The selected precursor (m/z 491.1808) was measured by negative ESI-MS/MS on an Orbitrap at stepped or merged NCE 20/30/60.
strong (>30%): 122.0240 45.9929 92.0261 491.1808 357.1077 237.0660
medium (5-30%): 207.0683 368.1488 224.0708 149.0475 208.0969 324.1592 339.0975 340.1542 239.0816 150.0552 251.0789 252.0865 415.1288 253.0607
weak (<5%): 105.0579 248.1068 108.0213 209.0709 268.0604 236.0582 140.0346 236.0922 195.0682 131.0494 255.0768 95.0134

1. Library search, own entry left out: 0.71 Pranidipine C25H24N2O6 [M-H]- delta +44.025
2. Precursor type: [M-H]-
3. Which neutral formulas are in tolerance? C18H27F3N8O3S (+0.4 ppm), C18H34ClFN2O10 (-1.1 ppm), C27H28N2O7 (-3.2 ppm), C19H36F3N2O3PS2 (+4.8 ppm); 160 CHNOPSFCl formulas within 5 ppm
4. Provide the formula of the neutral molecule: C27H28N2O7
5. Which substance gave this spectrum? cilnidipine
6. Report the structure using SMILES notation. COCCOC(=O)C1=C(C)NC(C)=C(C(=O)OCC=Cc2ccccc2)C1c1cccc([N+](=O)[O-])c1
